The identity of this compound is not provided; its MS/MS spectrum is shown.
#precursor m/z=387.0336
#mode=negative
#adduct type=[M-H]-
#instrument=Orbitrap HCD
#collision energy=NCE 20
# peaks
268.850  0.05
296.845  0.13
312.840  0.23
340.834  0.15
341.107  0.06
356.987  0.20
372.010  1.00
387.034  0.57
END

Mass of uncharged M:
388.0423
Parent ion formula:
C18H16BrN2O3-
What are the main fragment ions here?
372.010 C17H13BrN2O3-; 356.987 C16H10BrN2O3-
What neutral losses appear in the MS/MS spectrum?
CH3 (a methyl radical) to 372.010
Chemical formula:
C18H17BrN2O3
Functional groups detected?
methoxy; aniline nitrogen; benzene ring; pyridine; aryl bromide
Structural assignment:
COc1cc(Nc2ccnc3ccc(Br)cc23)cc(OC)c1OC
Proper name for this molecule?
SGC-GAK-1
